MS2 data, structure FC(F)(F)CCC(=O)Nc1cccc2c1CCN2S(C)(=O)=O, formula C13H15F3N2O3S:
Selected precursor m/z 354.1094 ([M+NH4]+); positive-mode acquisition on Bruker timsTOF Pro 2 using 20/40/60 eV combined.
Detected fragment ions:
78.0479:5 84.0809:5 106.0640:12[C7H8N+] 116.0484:38[C8H6N+] 117.0573:37[C8H7N+] 124.0085:5 132.0668:8 132.0706:6 133.0760:88[C8H9N2+] 134.0566:8 134.0588:7[C8H8NO+] 158.9732:5 158.9772:12 217.0773:8[C12H10FN2O+] 238.0804:4 257.0883:14[C12H12F3N2O+] 257.0937:20 258.0948:32 337.0837:100[C13H16F3N2O3S+] 338.0913:17
